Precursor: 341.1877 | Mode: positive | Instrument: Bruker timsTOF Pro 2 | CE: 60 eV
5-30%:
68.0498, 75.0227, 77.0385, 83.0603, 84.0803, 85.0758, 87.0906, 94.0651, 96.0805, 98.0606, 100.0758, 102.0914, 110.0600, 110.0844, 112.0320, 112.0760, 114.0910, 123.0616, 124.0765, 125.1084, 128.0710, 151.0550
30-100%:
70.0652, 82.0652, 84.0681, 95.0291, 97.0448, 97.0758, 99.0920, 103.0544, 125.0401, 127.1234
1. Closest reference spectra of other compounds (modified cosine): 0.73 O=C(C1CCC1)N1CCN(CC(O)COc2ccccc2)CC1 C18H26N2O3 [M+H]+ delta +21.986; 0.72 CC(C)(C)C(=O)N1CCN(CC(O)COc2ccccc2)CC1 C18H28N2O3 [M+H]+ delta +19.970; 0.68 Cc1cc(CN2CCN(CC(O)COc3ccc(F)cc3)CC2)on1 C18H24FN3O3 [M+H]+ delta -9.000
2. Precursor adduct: [M+H]+
3. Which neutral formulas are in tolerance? C17H25FN2O4 (+1.7 ppm), C18H26F2N2S (+5.7 ppm), C15H24F4N2O2 (+8.9 ppm); 40 CHNOPSFCl formulas within 10 ppm
4. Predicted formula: C17H25FN2O4
5. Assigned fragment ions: 103.0544 C8H7+; 99.0920 C5H11N2+; 97.0758 C5H9N2+; 97.0448 C6H6F+; 95.0291 C6H4F+; 84.0681 C4H8N2+; 82.0652 C5H8N+; 70.0652 C4H8N+
6. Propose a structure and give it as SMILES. COCCC(=O)N1CCN(CC(O)COc2ccc(F)cc2)CC1
7. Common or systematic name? 1-{4-[3-(4-fluorophenoxy)-2-hydroxypropyl]piperazin-1-yl}-3-methoxypropan-1-one
